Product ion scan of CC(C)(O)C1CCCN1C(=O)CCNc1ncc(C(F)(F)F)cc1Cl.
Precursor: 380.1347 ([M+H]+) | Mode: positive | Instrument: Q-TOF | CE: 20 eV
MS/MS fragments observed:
112.1131 16 C7H14N+
130.1236 39 C7H16NO+
166.1234 100
184.1341 5 C10H18NO2+
209.0098 4 C7H5ClF3N2+
251.0200 44 C9H7ClF3N2O+
362.1251 32 C16H20ClF3N3O+
380.1359 46 C16H22ClF3N3O2+
